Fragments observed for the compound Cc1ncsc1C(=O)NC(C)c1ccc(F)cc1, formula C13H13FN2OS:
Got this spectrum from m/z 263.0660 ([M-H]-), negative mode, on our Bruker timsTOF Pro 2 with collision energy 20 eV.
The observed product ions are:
"Mass","Abund","label"
"70.997","251",""
"98.007","999","C4H4NS-"
"164.051","54","C9H7FNO-"
"263.066","163","C13H12FN2OS-"
